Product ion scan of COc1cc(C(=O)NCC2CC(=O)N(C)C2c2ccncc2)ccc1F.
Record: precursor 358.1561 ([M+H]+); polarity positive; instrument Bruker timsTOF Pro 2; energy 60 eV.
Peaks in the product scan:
Ion m/z,INTENSITY,Ion
125.0405,100.0,C7H6FO+
153.0373,92.5,
95.0301,78.5,C6H4F+
80.0506,65.8,
130.0663,49.2,
110.0172,39.6,
77.0400,35.8,
105.0456,23.8,
110.0609,20.3,
97.0458,18.1,C6H6F+
175.0872,13.1,C10H11N2O+
147.0925,11.7,
161.1083,11.3,
117.0583,11.2,
75.0241,10.6,
118.0655,9.4,C8H8N+
CCS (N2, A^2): 194.0
